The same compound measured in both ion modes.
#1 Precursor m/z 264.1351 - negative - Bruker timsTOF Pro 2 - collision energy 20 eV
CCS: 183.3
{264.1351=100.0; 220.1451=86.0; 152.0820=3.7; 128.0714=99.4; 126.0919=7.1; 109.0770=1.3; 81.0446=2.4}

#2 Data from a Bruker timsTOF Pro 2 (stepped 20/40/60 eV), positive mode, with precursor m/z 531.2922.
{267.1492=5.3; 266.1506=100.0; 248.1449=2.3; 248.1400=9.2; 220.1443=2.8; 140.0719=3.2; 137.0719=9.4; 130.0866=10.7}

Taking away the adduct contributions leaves 265.1424 from 264.1351 as [M-H]-, 265.1425 from 531.2922 as [2M+H]+.
formula: C13H19N3O3
fragments: from the [M-H]- precursor, 220.1451 C12H18N3O-, 152.0820 C7H10N3O-, 128.0714 C6H10NO2-, 126.0919 C7H12NO-
smiles: Cn1cc(CCC(=O)N2CCCC(C(=O)O)C2)cn1
